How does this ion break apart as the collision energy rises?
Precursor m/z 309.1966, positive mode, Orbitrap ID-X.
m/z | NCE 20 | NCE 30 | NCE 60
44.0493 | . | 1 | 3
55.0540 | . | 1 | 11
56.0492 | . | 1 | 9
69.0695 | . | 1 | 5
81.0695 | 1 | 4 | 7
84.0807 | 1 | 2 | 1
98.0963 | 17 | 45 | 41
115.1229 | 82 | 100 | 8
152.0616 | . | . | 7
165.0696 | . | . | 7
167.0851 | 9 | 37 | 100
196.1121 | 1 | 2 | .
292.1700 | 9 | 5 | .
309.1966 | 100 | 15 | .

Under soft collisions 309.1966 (C20H25N2O+) leads; under hard collisions 167.0851 (C13H11+) leads.
Question: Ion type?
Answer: [M+H]+
Question: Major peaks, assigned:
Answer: 167.0851 C13H11+, 115.1229 C6H15N2+, 98.0963 C6H12N+, 55.0540 C4H7+
Question: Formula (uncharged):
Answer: C20H24N2O
Question: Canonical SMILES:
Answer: CC1CC(CN)CN1C(=O)Cc1ccc(-c2ccccc2)cc1
